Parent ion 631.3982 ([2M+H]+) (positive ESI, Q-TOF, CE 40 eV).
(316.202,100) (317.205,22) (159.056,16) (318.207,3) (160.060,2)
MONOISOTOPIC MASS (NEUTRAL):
315.1947
What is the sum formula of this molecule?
C18H25N3O2
Compound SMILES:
CC(C)CC1CCOCCN1C(=O)c1ccc2c(c1)ncn2C
